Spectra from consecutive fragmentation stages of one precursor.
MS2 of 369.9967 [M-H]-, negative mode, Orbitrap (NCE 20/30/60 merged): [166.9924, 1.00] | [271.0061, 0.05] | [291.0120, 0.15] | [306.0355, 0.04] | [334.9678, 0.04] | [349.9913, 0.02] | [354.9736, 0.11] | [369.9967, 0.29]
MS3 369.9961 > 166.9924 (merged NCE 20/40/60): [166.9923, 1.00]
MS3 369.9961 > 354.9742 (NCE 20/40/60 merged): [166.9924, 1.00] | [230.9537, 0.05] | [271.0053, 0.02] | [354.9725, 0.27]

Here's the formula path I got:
C13H6F6NO3S- -(CH3)-> C12H3F6NO3S-
{"formula": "C13H7F6NO3S", "class": "Benzene and substituted derivatives / Sulfanilides", "smiles": "COc1ccc(NS(=O)(=O)c2c(F)c(F)c(F)c(F)c2F)cc1F", "name": "Batabulin"}
